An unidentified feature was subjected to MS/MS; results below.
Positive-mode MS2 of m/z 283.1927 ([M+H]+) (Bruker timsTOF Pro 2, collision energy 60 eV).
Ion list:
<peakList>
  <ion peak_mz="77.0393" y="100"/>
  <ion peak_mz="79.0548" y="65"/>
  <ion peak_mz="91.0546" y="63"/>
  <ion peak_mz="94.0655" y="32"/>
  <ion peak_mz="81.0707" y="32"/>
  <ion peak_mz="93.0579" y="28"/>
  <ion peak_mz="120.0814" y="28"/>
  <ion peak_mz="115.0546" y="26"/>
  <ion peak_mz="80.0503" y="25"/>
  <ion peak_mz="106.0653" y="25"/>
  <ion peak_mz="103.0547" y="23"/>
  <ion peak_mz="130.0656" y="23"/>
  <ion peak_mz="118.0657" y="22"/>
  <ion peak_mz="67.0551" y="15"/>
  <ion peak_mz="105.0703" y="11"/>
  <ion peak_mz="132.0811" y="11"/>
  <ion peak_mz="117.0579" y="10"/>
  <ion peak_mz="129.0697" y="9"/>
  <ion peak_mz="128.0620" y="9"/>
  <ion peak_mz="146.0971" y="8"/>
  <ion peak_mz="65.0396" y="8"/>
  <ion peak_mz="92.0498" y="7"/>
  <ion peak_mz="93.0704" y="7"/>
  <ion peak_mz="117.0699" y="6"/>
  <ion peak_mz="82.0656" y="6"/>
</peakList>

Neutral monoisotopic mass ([M+H]+): 283.1927 - 1.0073 = 282.1854 Da
My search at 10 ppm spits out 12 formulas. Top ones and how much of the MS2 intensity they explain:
C14H23FN4O -0.6 ppm, 90%
C16H27ClN2 -3.0 ppm, 74%
C17H22N4 +3.5 ppm, 99%
C14H26N4S -8.5 ppm, 87%
C17H22N4 was retained as the molecular formula: +3.5 ppm, RDBE 9, best fragment agreement.
Fragment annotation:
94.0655 C6H8N+, loss of C11H15N3
93.0579 C6H7N+, loss of C11H16N3
91.0546 C7H7+, loss of C10H16N4
81.0707 C6H9+, loss of C11H14N4
80.0503 C5H6N+, loss of C12H17N3
79.0548 C6H7+, loss of C11H16N4
77.0393 C6H5+, loss of C11H18N4; phenyl
The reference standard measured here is N-[(1-phenyl-1H-1,2,3-triazol-4-yl)methyl]spiro[3.4]octan-2-amine, C17H22N4, C1C(NCc2cn(-c3ccccc3)nn2)CC12CCCC2.
